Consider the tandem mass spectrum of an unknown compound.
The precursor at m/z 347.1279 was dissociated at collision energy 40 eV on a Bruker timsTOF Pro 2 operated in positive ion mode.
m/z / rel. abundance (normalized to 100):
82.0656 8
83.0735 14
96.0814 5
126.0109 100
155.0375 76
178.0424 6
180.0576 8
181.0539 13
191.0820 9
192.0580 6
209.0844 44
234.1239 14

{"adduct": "[M+H]+", "neutral_mass": "346.1197", "fragments": "234.1239 C12H16N3O2+, 209.0844 C11H14ClN2+, 191.0820 C10H11N2O2+, 181.0539 C9H10ClN2+, 155.0375 C7H8ClN2+, 126.0109 C6H5ClN+, 83.0735 C5H9N+, 82.0656 C5H8N+", "formula": "C17H19ClN4O2", "smiles": "NC(=O)c1cc(OC2CCN(Cc3ccc(Cl)cn3)CC2)ccn1", "name": "4-({1-[(5-chloropyridin-2-yl)methyl]piperidin-4-yl}oxy)pyridine-2-carboxamide"}
